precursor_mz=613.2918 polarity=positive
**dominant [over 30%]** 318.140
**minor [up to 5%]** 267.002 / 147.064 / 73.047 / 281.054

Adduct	[2M+Na]+
Formula	C12H20F3N3O2
Smiles	CC(C)NC(=O)N1CCCC(C(=O)NCC(F)(F)F)C1
Instrument	Bruker timsTOF Pro 2
Collision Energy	60 eV
Ccs	233.2
